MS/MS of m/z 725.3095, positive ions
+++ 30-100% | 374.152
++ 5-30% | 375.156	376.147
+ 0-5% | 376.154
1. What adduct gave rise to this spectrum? [2M+Na]+
2. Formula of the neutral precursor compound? C17H25N3O3S
3. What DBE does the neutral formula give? 7
4. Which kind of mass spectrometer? Bruker timsTOF Pro 2
5. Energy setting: 20 eV
6. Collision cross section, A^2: 252.8
